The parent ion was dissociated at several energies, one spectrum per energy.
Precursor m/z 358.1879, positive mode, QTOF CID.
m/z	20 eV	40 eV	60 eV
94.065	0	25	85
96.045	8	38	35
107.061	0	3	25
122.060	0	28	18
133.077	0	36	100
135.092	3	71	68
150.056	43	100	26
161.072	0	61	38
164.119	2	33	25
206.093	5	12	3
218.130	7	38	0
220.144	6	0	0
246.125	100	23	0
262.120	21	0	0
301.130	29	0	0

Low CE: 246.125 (C13H16N3O2+) most intense. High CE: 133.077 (C8H9N2+) most intense.
adduct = [M+H]+
fragments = 301.130 C15H17N4O3+, 262.120 C13H16N3O3+, 246.125 C13H16N3O2+, 218.130 C12H16N3O+, 206.093 C10H12N3O2+, 164.119 C9H14N3+, 161.072 C9H9N2O+, 150.056 C8H8NO2+
formula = C18H23N5O3
smiles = Cc1ocnc1CNC(=O)C1CC(=O)N(C2CC2)C1c1cnn(C)c1C
